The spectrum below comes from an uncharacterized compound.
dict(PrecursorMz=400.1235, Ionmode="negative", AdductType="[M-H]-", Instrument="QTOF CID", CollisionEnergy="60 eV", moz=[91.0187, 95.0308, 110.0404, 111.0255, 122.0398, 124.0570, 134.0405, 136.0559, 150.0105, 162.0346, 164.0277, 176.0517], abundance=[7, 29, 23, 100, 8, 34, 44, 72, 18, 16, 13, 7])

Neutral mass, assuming [M-H]-: 400.1235 + 1.0073 = 401.1308 Da.
Elemental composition C21H21ClFN3O2 (+0.4 ppm, RDBE 12), picked from 143 formulas within 10 ppm.
Proposed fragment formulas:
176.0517 C10H7FNO-, loss of C11H13ClN2O
164.0277 C9H7ClN-, loss of C12H13FN2O2
136.0559 C8H7FN-, loss of C13H13ClN2O2
134.0405 C8H5FN-, loss of C13H15ClN2O2
124.0570 C7H7FN-, loss of C14H13ClN2O2
122.0398 C7H5FN-, loss of C14H15ClN2O2
110.0404 C6H5FN-, loss of C15H15ClN2O2
95.0308 C6H4F-, loss of C15H16ClN3O2
Best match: O=C(NCCc1c[nH]c2cc(Cl)ccc12)c1cc(F)ccc1N1CCOCC1 [C21H21ClFN3O2]
